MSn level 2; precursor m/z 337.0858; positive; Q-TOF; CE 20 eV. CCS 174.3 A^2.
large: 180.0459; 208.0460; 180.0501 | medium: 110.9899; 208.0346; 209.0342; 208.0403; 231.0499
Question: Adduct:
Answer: [M+H]+
Question: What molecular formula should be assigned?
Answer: C15H16N2O5S
Question: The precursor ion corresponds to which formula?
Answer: C15H17N2O5S+
Question: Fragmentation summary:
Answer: 110.9899 C5H3OS+
Question: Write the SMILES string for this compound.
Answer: O=C(O)C1CCCCN1S(=O)(=O)c1ccccc1-c1ccno1
